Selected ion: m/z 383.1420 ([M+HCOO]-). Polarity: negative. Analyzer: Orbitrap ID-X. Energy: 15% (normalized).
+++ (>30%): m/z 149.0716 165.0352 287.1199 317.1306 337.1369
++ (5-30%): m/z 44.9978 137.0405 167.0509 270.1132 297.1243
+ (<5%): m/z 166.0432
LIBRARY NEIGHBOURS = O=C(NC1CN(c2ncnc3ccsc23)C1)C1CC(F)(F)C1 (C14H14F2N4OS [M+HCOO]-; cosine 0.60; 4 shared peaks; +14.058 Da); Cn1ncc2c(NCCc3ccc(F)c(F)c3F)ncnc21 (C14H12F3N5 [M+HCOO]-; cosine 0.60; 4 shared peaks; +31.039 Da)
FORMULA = C17H20F2N2O3
NEUTRAL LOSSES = CH2O2 (formic acid from the adduct) to 337.1369
SMILES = CC(C)N1C(=O)CCC1C(=O)NC1(c2c(F)cccc2F)COC1
